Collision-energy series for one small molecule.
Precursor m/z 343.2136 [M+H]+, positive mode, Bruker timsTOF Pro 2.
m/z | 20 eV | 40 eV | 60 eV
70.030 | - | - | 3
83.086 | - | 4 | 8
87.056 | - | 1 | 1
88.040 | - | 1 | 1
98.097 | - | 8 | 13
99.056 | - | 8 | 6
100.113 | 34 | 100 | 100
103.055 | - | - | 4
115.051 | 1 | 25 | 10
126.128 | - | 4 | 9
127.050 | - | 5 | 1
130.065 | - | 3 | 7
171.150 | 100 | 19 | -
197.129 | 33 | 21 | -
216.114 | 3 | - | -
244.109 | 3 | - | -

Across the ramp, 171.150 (C9H19N2O+) is the base peak at the low end and 100.113 (C6H14N+) at the high end.
Major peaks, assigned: 197.129 C10H17N2O2+, 171.150 C9H19N2O+, 115.051 C4H7N2O2+, 100.113 C6H14N+, 98.097 C6H12N+
Determine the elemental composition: C19H26N4O2
Deduced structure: CC(NC(=O)NCCc1cccc(C#N)c1)C(=O)N1CCCCC1C
